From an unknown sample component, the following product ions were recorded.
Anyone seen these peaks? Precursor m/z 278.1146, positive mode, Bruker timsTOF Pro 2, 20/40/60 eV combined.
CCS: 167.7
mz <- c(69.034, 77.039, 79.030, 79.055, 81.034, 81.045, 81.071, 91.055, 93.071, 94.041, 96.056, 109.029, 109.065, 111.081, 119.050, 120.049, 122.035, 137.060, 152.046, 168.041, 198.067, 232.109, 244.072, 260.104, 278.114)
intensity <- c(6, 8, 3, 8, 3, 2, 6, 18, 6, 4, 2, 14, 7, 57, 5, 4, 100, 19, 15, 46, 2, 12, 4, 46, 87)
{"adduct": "[M+H]+", "formula": "C13H15N3O4", "smiles": "CC(C)c1ccoc1C(=O)Nc1ccn(CC(=O)O)n1", "name": "2-{3-[3-(propan-2-yl)furan-2-amido]-1H-pyrazol-1-yl}acetic acid"}
